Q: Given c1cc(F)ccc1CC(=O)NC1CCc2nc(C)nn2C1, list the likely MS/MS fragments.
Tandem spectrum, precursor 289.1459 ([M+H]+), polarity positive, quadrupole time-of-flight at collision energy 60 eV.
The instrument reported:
78.035 (7), 83.030 (17), 84.057 (5, C3H6N3+), 95.062 (4), 96.057 (3), 97.064 (11, C6H9O+), 98.072 (3, C4H8N3+), 109.046 (100, C7H6F+), 110.072 (12), 121.065 (4, C8H9O+), 134.073 (7), 136.088 (22)
